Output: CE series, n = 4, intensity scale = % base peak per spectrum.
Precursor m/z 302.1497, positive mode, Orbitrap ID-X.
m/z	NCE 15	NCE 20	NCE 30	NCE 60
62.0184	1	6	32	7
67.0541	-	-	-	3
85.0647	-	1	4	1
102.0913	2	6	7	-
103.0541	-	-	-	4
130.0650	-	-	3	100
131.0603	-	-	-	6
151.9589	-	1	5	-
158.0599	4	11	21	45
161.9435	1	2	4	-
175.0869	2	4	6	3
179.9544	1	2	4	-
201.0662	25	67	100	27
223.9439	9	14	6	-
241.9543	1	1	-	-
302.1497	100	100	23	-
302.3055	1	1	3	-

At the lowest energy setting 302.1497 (C16H20N3O3+) is the base peak; at the highest, 130.0650 (C9H8N+) is.
How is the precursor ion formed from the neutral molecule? [M+H]+. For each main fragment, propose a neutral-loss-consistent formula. 201.0662 C11H9N2O2+; 158.0599 C10H8NO+; 130.0650 C9H8N+. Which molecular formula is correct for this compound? C16H19N3O3. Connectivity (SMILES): C1CC(NC(=O)NCc2cccnc2-c2ccco2)CCO1.
